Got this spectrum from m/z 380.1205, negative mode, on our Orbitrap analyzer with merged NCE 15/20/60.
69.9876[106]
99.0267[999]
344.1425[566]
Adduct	[M+Cl]-
Candidate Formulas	C18H23N3O2S (0.0 ppm), C16H17F2N7 (-0.7 ppm), C11H23N9S2 (-2.0 ppm), C19H24NO3P (+5.0 ppm); 30 CHNOPSFCl formulas within 5 ppm
Formula	C18H23N3O2S
Fragments	344.1425 C18H22N3O2S-
Smiles	C(C)Cc1nnsc1C(=O)NCC1(c2ccccc2)CCOCC1
